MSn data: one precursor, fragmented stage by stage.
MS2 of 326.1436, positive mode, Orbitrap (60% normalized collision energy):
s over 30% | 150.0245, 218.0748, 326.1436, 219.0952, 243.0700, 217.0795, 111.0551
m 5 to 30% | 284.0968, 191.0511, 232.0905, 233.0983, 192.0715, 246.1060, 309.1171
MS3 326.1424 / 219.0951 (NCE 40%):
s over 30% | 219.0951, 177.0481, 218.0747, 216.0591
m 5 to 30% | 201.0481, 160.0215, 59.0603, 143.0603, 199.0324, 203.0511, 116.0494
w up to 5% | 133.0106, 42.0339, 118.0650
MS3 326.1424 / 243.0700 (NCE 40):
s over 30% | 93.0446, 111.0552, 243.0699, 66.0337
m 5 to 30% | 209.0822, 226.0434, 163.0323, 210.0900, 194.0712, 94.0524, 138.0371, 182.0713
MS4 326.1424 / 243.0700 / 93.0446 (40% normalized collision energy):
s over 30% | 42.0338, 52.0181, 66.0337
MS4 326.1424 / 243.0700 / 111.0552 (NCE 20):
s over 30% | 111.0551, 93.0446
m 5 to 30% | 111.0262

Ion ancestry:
C17H20N5S+, minus C5H5N3 gives C12H15N2S+
{"adduct": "[M+H]+", "formula": "C17H19N5S", "smiles": "Cc1nc(NCc2cnccn2)c2c3c(sc2n1)CC(C)CC3"}
